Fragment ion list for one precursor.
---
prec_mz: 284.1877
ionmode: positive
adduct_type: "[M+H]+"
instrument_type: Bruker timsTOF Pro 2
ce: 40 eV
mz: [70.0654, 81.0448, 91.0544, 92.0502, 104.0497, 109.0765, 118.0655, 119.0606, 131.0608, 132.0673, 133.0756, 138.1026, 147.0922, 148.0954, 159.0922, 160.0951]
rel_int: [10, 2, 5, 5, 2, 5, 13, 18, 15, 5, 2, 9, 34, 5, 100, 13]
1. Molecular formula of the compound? C16H21N5
2. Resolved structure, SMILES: c1ccn(CC(C)NCc2nc3ccccc3n2CC)n1
